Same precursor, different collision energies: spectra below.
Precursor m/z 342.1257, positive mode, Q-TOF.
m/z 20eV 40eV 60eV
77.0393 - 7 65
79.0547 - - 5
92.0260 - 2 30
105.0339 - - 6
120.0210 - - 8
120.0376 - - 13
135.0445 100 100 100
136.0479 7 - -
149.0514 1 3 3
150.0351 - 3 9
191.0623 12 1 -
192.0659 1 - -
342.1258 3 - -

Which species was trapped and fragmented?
[M+H]+
Formula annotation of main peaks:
191.0623 C10H8FN2O+, 135.0445 C8H7O2+
Give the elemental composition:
C18H16FN3O3
Tentative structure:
COc1ccccc1C(=O)NC(c1noc(C)n1)c1ccccc1F
